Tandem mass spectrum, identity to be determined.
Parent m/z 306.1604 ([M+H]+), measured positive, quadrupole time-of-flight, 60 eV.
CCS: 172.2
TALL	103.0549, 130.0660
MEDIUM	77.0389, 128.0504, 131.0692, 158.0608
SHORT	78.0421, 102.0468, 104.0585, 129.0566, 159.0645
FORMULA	C19H19N3O
SMILES	Cn1ccc2c(C(=O)N3CCCC3c3ccccn3)cccc21
NAME	1-methyl-4-[2-(pyridin-2-yl)pyrrolidine-1-carbonyl]-1H-indole
